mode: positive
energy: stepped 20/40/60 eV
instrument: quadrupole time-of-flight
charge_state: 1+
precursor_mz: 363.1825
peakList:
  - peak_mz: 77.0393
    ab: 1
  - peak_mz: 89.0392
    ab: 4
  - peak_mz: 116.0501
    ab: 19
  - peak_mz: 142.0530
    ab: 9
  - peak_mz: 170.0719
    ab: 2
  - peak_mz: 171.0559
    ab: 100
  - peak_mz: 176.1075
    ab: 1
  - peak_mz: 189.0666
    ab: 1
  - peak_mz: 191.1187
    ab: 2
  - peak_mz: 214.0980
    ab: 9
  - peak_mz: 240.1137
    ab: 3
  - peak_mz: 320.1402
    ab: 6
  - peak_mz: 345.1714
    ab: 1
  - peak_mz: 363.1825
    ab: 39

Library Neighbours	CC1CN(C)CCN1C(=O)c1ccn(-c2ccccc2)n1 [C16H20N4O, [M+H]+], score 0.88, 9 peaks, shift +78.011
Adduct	[M+H]+
Formula	C21H22N4O2
Fragments	320.1402 C19H18N3O2+; 214.0980 C12H12N3O+; 171.0559 C10H7N2O+; 142.0530 C9H6N2+; 116.0501 C8H6N+
Rdbe	13
Groups	amide, methoxy, aniline nitrogen, benzene ring, piperazine, pyrazole
Smiles	COc1cccc(N2CCN(C(=O)c3ccn(-c4ccccc4)n3)CC2)c1
